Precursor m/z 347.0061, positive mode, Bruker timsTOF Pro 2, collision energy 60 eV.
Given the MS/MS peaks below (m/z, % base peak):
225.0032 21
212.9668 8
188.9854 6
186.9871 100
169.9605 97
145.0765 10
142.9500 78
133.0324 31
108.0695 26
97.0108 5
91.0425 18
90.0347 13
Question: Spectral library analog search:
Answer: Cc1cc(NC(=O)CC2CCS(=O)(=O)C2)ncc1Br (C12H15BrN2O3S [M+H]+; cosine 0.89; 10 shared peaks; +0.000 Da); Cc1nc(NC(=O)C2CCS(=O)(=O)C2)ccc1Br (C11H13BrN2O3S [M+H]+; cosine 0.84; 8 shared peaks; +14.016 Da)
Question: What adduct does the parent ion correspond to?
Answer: [M+H]+
Question: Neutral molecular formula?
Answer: C12H15BrN2O3S
Question: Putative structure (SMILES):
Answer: Cc1nc(NC(=O)CC2CCS(=O)(=O)C2)ccc1Br
Question: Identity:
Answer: N-(5-bromo-6-methylpyridin-2-yl)-2-(1,1-dioxo-1lambda6-thiolan-3-yl)acetamide
